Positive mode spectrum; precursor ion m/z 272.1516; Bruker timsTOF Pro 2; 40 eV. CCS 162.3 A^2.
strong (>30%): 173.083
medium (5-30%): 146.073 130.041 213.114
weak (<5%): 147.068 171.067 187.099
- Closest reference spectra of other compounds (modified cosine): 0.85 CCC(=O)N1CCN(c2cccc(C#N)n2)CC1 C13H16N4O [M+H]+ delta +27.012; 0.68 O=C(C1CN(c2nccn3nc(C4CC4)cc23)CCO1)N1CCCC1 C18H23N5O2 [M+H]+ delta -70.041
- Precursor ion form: [M+H]+
- Formula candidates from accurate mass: C14H17N5O (+3.7 ppm), C14H25NS2 (+5.5 ppm), C9H17F4N5 (+8.5 ppm), C13H21NO5 (+8.7 ppm); 14 CHNOPSFCl formulas within 10 ppm
- State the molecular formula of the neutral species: C14H17N5O
- What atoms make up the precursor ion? C14H18N5O+
- Fragment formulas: 213.114 C12H13N4+; 173.083 C9H9N4+; 130.041 C7H4N3+
- Please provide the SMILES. C1(=O)C(CC)N(c2ccc3nccnc3n2)CCN1C
